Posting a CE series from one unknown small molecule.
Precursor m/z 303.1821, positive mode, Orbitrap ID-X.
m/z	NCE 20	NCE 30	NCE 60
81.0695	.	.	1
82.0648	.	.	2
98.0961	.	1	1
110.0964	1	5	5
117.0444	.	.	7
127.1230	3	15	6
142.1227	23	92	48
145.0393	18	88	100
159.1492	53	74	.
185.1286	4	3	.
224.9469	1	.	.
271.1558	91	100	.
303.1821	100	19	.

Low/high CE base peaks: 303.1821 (C16H23N4O2+) / 145.0393 (C8H5N2O+).
Which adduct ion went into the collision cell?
[M+H]+
Candidate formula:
C16H22N4O2
Structure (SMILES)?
c1ccc2c(C(=O)NCC3(COC)CCNCC3)c[nH]c2n1
